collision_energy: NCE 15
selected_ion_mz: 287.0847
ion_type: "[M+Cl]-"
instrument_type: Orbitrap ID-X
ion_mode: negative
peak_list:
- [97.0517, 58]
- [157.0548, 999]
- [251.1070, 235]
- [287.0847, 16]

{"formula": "C10H16N6S", "rdbe": "6", "class": "Imidazoles", "smiles": "C(=NC)(NC#N)NCCSCc1nc[nH]c1C", "name": "cimetidine"}
